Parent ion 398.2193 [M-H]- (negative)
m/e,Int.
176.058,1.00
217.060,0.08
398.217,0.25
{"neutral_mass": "399.2270", "candidate_formulas": "C21H37NO2S2 (0.0 ppm), C21H29N5O3 (-1.2 ppm), C13H31ClFN9O2 (-1.9 ppm), C16H32F3N5OS (-3.5 ppm); 26 CHNOPSFCl formulas within 5 ppm", "formula": "C21H29N5O3", "groups": "amide, pyridine, pyrazole", "name": "N-[6-({METHYL[3-(1,3,5-TRIMETHYL-1H-PYRAZOL-4-YL)PROPYL]CARBAMOYL}METHOXY)PYRIDIN-3-YL]CYCLOPROPANECARBOXAMIDE", "smiles": "Cc1nn(C)c(C)c1CCCN(C)C(=O)COc1ccc(NC(=O)C2CC2)cn1", "instrument": "Orbitrap ID-X", "collision_energy": "NCE 20%"}
